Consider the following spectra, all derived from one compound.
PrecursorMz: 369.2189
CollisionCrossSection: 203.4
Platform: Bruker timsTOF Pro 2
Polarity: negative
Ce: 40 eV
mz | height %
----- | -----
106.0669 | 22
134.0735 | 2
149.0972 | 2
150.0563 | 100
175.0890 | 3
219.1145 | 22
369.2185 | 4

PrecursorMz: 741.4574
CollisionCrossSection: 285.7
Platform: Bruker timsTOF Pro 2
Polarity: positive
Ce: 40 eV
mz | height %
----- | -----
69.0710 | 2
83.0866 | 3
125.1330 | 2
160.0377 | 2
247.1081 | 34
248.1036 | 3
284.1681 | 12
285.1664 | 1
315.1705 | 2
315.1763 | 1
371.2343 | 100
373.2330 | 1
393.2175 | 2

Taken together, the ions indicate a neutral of 370.2262 from 369.2189 as [M-H]-, 370.2251 from 741.4574 as [2M+H]+.
{"formula": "C22H30N2O3", "fragments": "from the [2M+H]+ precursor, 371.2343 C22H31N2O3+, 247.1081 C13H15N2O3+, 83.0866 C6H11+", "smiles": "C1COCCN1C(=O)c1cccc(NC(=O)C2C(C=C(C)C)C2(C)C)c1C"}
